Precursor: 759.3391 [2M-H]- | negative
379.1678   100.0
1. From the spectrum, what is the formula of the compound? C22H24N2O4
2. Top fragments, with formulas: 379.1678 C22H23N2O4-
3. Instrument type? Bruker timsTOF Pro 2
4. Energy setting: 20 eV
5. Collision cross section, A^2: 266.2
